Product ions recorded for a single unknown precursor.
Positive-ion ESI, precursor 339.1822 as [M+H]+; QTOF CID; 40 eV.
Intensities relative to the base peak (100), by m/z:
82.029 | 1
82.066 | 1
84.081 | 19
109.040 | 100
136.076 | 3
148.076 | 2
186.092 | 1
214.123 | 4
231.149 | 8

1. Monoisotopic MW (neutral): 338.1743
2. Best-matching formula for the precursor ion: C19H23N4O2+
3. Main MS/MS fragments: 231.149 C14H19N2O+; 109.040 C5H5N2O+; 84.081 C5H10N+
4. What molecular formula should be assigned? C19H22N4O2
5. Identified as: 5-methoxy-3-[1-(5-methyl-1H-pyrazole-4-carbonyl)piperidin-4-yl]-1H-indole
6. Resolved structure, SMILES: C1CN(C(=O)c2cn[nH]c2C)CCC1c1c[nH]c2ccc(OC)cc12
